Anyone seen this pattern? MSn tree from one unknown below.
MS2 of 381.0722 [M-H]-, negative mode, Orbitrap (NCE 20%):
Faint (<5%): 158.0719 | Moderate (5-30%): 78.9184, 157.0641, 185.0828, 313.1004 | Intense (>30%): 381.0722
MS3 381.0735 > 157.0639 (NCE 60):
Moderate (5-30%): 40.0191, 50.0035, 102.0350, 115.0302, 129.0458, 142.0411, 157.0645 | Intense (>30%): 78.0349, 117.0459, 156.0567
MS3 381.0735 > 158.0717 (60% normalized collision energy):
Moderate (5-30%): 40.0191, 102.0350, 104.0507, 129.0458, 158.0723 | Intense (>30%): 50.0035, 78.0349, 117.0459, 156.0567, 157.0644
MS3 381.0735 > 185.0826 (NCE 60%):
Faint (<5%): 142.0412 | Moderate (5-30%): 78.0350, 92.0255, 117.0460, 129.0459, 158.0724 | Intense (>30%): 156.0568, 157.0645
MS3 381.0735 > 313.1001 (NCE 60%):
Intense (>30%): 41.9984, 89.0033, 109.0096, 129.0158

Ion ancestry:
C19H18BrN4- -(C10H11BrN)-> C9H7N3-
C19H18BrN4- -(C10H10BrN)-> C9H8N3-
C19H18BrN4- -(C9H9Br)-> C10H9N4-
- From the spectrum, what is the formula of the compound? C19H19BrN4
- What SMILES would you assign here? Brc1cccc(C2(CNC(c3cccnc3)c3ncc[nH]3)CC2)c1
